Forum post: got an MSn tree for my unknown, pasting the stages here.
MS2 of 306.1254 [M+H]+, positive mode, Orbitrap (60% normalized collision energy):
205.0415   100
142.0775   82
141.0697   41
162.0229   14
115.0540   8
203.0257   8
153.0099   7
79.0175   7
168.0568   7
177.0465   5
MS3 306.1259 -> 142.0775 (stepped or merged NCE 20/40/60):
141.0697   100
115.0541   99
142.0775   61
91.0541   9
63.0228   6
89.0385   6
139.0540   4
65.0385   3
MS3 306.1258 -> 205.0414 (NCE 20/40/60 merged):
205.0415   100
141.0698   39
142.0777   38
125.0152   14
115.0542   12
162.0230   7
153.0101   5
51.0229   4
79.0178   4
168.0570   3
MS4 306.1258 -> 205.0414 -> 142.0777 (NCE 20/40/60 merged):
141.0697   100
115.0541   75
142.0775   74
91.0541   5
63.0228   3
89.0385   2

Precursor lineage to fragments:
C17H21ClNO2+ -(C6H11ClNO2)-> C11H10+
C17H21ClNO2+ -(C5H11NO)-> C12H10ClO+ -(CClO)-> C11H10+
Identify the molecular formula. C17H20ClNO2
SMILES: Cc1c(Cl)cccc1-c1ccc(CNCC2CCCO2)o1
Substance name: 1-[5-(3-chloro-2-methylphenyl)furan-2-yl]-N-(tetrahydrofuran-2-ylmethyl)methanamine
